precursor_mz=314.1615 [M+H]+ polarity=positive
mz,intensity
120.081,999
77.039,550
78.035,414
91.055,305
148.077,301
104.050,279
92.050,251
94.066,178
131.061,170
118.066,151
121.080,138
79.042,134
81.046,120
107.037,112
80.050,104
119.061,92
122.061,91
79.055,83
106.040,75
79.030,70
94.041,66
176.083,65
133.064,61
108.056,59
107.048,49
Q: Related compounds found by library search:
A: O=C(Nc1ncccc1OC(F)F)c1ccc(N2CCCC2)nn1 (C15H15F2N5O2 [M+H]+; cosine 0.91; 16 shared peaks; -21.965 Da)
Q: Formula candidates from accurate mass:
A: C13H28FNO2S2 (-1.0 ppm), C16H19N5O2 (+1.1 ppm), C13H20FN5O3 (-2.5 ppm), C10H24ClN5O4 (+8.1 ppm), C16H24FNO2S (+9.7 ppm); 26 CHNOPSFCl formulas within 10 ppm
Q: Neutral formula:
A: C16H19N5O2
Q: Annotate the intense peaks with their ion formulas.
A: 104.050 C7H6N+, 94.066 C6H8N+, 92.050 C6H6N+, 78.035 C5H4N+, 77.039 C6H5+
Q: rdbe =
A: 10
Q: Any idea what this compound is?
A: N-[(6-methoxypyridin-2-yl)methyl]-6-(pyrrolidin-1-yl)pyridazine-3-carboxamide
Q: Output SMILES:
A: COc1cccc(CNC(=O)c2ccc(N3CCCC3)nn2)n1
Q: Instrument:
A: Bruker timsTOF Pro 2
Q: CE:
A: 60 eV
Q: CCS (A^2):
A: 177.7
